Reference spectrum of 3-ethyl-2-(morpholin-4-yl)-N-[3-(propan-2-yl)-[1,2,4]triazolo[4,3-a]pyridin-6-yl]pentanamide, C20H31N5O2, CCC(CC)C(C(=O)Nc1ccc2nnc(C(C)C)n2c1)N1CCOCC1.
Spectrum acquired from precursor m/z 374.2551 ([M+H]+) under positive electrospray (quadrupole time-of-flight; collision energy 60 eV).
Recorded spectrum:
m/z|intensità %
81.0454|7
88.0762|8
100.0763|39
106.0403|16
107.0248|12
108.0560|30
126.0919|100
128.1078|8
134.0355|39
141.1152|14
142.1228|12
170.1544|100
177.1139|7
203.0930|32
